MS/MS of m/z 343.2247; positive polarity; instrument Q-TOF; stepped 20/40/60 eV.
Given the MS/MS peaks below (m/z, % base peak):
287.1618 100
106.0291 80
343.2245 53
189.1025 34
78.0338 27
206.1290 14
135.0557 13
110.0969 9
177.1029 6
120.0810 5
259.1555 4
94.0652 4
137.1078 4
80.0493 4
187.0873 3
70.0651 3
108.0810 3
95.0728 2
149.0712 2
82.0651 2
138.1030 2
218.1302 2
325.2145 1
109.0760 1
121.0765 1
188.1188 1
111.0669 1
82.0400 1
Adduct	[M+H]+
Formula	C18H26N6O
Smiles	CC(C)(C)n1cc(CNC2CCN(C(=O)c3ccncc3)CC2)nn1
